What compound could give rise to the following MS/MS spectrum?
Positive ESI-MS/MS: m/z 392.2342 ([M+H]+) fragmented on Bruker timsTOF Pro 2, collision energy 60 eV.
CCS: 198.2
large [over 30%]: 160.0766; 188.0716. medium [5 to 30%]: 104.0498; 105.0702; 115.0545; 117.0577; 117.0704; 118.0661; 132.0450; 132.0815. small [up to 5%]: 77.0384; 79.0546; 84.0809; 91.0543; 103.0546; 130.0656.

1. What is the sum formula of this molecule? C24H29N3O2
2. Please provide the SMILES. O=C(NCc1ccccc1CN1CCCCC1)c1cccc(N2CCCC2=O)c1
3. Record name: 3-(2-oxopyrrolidin-1-yl)-N-({2-[(piperidin-1-yl)methyl]phenyl}methyl)benzamide
